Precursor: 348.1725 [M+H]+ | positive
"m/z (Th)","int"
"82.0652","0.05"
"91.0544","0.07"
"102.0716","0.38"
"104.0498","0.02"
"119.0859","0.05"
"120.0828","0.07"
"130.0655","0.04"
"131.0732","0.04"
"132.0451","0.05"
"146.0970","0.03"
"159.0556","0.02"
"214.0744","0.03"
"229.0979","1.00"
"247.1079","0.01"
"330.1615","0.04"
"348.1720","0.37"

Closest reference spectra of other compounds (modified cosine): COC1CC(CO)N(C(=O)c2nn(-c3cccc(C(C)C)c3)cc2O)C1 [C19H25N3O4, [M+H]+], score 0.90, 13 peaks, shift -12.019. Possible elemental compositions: C18H22FN3O3 (+2.0 ppm), C16H27FNO4P (-2.7 ppm), C11H27FN3O6P (+8.9 ppm); 52 CHNOPSFCl formulas within 10 ppm. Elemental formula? C18H22FN3O3. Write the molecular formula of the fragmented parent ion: C18H23FN3O3+. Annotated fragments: 330.1615 C18H21FN3O2+, 132.0451 C5H7FNO2+, 120.0828 C5H11FNO+, 119.0859 C9H11+, 102.0716 C5H9FN+, 91.0544 C7H7+, 82.0652 C5H8N+. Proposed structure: CC(C)c1cccc(-n2cc(O)c(C(=O)N3CC(F)CC3CO)n2)c1. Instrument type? Bruker timsTOF Pro 2. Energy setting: 20/40/60 eV combined. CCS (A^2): 187.3.
